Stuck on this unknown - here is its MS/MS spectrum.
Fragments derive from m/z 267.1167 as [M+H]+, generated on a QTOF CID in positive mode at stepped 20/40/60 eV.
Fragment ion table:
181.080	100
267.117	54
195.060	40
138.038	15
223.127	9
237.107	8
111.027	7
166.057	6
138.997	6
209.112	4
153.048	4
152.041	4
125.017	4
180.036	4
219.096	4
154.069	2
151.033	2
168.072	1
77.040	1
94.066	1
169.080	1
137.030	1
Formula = C13H18N2O2S
Smiles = CC1(C(=O)Nc2nc3c(s2)CCC3(C)C)COC1
Name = N-{4,4-dimethyl-4H,5H,6H-cyclopenta[d][1,3]thiazol-2-yl}-3-methyloxetane-3-carboxamide
